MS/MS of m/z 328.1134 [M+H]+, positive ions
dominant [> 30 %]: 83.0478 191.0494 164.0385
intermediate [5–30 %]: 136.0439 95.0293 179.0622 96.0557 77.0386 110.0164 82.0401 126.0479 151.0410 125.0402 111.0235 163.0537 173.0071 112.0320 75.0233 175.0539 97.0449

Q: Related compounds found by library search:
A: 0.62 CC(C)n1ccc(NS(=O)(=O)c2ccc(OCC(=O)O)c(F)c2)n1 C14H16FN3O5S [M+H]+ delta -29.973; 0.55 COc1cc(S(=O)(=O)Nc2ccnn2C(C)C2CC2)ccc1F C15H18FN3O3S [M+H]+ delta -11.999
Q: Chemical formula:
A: C14H18FN3O3S
Q: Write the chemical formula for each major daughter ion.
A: 125.0402 C7H6FO+, 96.0557 C4H6N3+, 95.0293 C6H4F+, 82.0401 C3H4N3+, 77.0386 C6H5+
Q: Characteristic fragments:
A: 77.0386 = phenyl
Q: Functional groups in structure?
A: methoxy, sulfonamide, benzene ring, pyrazole, aryl fluoride
Q: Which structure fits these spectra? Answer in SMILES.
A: C(C)(C)Cn1nccc1NS(=O)(=O)c1ccc(F)c(OC)c1
Q: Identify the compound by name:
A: 4-fluoro-3-methoxy-N-[1-(2-methylpropyl)-1H-pyrazol-5-yl]benzene-1-sulfonamide
Q: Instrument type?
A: Bruker timsTOF Pro 2
Q: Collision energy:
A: 60 eV
Q: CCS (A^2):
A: 173.8
